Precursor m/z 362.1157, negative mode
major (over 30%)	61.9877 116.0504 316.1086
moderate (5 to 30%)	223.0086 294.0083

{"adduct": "[M+Cl]-", "formula": "C19H21NO4", "rdbe": "10", "instrument": "Orbitrap ID-X, MSn scans merged into one pseudo-MS2", "collision_energy": "stepped or merged NCE 20/30/40/60"}
